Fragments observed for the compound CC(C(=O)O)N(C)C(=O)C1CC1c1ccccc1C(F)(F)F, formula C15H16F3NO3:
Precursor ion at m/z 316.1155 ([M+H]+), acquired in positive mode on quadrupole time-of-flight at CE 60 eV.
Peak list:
large (above 30% of base peak): 145.046 / 164.044 / 193.047 / 115.055 / 144.058 / 165.051 [C10H7F2+] / 195.043 [C11H6F3+] / 116.062 [C9H8+] | medium (5-30%): 125.039 / 159.043 [C8H6F3+] / 175.036 / 173.044 / 127.055 [C10H7+] / 109.045 [C7H6F+] | small (below 5%): 163.036 [C10H5F2+] / 169.027 [C9H4F3+]
Ion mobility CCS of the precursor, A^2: 164.1
